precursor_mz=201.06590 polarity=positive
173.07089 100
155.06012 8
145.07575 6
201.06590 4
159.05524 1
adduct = [M+H-H2O]+
neutral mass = 218.0691
candidate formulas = C11H10N2O3 (+0.2 ppm), C8H14ClF3O (+3.0 ppm), C6H13F3N2OS (-4.0 ppm); 6 CHNOPSFCl formulas within 5 ppm
formula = C11H10N2O3
smiles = O=C(O)CCc1nc2ccccc2[nH]c1=O
instrument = Orbitrap ID-X
collision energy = 30% (normalized)
